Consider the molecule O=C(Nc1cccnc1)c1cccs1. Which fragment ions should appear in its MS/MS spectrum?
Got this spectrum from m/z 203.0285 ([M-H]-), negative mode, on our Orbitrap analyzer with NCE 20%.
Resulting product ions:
82.9957 [100][C4H3S-] 203.0281 [63][C10H7N2OS-] 119.0247 [14][C6H3N2O-] 93.0455 [4][C5H5N2-]
